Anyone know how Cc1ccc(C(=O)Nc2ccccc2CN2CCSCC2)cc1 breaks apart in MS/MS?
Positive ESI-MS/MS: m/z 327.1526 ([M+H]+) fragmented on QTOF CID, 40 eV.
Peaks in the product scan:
• m/z 91.0553 I 7 [C7H7+]
• m/z 104.0518 I 2 [C4H10NS+]
• m/z 119.0501 I 47 [C8H7O+]
• m/z 132.0454 I 100 [C8H6NO+]
• m/z 209.0852 I 2
• m/z 224.1078 I 10 [C15H14NO+]
